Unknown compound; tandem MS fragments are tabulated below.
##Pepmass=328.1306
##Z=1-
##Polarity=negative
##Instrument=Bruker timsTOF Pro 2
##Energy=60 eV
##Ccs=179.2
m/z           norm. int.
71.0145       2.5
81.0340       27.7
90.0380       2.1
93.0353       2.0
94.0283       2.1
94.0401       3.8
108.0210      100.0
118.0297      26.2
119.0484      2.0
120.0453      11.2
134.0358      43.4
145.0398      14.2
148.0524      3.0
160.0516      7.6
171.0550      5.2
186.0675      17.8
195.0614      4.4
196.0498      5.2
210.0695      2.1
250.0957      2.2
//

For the [M-H]- case the neutral comes to 328.1306 + 1.0073 = 329.1379 Da.
Taking C17H19N3O4 from the 47 candidates at 10 ppm (+1.0 ppm error, RDBE 10).
What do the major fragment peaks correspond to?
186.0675 C10H8N3O-, loss of C7H10O3
145.0398 C8H5N2O-, loss of C9H13NO3
134.0358 C6H4N3O-, loss of C11H14O3
108.0210 C4H2N3O-, loss of C13H16O3
81.0340 C5H5O-, loss of C12H13N3O3
Fragments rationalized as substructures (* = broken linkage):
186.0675 *Nc1ccnn1Cc1ccc(O*)cc1
108.0210 *C(=O)Nc1ccnn1*
Candidate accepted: COc1ccc(Cn2nccc2NC(=O)C2CCC2C(=O)O)cc1, C17H19N3O4.
